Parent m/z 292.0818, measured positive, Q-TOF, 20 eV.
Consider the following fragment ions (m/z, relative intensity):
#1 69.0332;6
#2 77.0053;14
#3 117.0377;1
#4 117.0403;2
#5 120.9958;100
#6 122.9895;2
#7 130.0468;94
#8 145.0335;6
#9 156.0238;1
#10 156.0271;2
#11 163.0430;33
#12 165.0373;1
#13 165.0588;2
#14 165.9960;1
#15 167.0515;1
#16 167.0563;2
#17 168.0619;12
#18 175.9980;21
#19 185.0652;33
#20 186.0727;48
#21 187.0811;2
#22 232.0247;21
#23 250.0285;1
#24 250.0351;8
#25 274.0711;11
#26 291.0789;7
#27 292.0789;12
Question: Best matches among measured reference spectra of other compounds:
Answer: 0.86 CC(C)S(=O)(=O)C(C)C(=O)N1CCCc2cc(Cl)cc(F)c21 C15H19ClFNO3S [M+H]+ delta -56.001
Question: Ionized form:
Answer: [M+H]+
Question: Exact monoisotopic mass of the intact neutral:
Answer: 291.0741
Question: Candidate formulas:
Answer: C14H13NO6 (+0.8 ppm), C12H15F2NO3S (+1.6 ppm), C9H16F3NO4S (-2.4 ppm), C12H10FN5O3 (-7.7 ppm); 40 CHNOPSFCl formulas within 10 ppm
Question: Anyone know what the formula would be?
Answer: C12H15F2NO3S
Question: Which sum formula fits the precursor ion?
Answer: C12H16F2NO3S+
Question: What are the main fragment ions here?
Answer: 186.0727 C9H10F2NO+; 130.0468 C6H6F2N+; 120.9958 C3H5O3S+
Question: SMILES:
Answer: CC(C)S(=O)(=O)C(C)C(=O)Nc1cc(F)ccc1F
Question: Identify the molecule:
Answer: N-(2,5-difluorophenyl)-2-(propane-2-sulfonyl)propanamide
